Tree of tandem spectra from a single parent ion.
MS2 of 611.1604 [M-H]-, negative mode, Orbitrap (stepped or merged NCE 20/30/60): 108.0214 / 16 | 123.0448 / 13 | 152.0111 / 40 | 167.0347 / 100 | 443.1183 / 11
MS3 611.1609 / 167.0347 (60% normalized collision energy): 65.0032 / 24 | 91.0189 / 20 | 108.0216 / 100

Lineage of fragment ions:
C27H31O16-, minus C19H24O12 gives C8H7O4-
Q: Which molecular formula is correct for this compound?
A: C27H32O16
Q: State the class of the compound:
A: Tannins / Hydrolyzable tannins
Q: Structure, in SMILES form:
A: O=C(O)c1ccc(OC2OC(CO)C(O)C(O)C2OC2OCC(O)(COC(=O)c3ccc(O)c(OC)c3)C2O)c(OC)c1
